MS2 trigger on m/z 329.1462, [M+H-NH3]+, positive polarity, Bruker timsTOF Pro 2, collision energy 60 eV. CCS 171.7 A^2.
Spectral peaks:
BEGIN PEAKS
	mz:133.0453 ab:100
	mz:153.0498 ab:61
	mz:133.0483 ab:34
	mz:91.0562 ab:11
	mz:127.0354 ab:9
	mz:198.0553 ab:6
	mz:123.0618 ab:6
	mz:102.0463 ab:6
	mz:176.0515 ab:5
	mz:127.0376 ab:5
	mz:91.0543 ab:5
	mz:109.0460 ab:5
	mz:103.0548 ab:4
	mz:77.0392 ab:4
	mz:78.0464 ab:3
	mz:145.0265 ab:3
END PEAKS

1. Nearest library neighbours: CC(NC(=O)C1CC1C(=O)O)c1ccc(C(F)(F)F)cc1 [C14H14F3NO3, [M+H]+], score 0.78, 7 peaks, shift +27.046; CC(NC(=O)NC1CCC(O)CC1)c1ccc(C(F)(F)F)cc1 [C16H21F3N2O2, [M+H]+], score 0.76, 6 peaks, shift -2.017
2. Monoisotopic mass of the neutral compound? 345.1664
3. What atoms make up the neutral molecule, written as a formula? C16H22F3N3O2
4. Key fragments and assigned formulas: 153.0498 C9H7F2+, 145.0265 C7H4F3+, 133.0453 C9H6F+, 127.0354 C7H5F2+, 103.0548 C8H7+, 102.0463 C8H6+, 91.0543 C7H7+, 78.0464 C6H6+
5. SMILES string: CC(C)CC(NC(N)=O)C(=O)NCCc1ccc(C(F)(F)F)cc1
